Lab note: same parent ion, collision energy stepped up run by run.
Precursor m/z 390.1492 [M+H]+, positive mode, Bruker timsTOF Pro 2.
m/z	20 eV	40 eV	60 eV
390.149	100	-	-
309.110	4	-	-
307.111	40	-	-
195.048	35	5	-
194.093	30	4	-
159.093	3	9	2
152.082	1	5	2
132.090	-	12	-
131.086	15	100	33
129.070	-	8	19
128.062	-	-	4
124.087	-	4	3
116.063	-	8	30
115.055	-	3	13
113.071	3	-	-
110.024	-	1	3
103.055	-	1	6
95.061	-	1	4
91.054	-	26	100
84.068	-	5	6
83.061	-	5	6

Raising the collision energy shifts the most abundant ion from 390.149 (C19H24N3O4S+) to 91.054 (C7H7+).
{"formula": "C19H23N3O4S", "smiles": "Cc1cc(C(=O)N2CCN(S(=O)(=O)c3ccc4c(c3)CCCC4)CC2)no1"}
